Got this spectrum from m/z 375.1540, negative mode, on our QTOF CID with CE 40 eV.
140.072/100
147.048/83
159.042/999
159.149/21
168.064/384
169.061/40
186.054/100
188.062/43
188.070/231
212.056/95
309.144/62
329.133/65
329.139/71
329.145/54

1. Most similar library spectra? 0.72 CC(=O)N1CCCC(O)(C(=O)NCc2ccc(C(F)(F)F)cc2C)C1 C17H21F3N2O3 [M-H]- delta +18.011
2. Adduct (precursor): [M+HCOO]-
3. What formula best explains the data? C16H21F3N2O2
4. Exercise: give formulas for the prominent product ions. 188.070 C9H9F3N-; 186.054 C9H7F3N-; 168.064 C9H8F2N-; 159.042 C8H6F3-; 140.072 C7H10NO2-
5. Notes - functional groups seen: alcohol; urea; benzene ring; trifluoromethyl
6. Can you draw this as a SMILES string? Cc1cc(C(F)(F)F)ccc1CNC(=O)NC1CCC(O)CC1
